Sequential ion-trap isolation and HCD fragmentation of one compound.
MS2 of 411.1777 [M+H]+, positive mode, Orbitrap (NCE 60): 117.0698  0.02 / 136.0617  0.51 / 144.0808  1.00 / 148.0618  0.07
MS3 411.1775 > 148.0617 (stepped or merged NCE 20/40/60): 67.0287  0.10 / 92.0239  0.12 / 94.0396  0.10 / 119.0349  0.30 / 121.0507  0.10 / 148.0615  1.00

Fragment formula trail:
C20H23N6O4+ -(C14H17NO4)-> C6H6N5+
Write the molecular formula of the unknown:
C20H22N6O4
2D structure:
OCC1OC(n2cnc3c(NCCc4c[nH]c5ccccc45)ncnc32)C(O)C1O
Name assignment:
A2AR-agonist-1
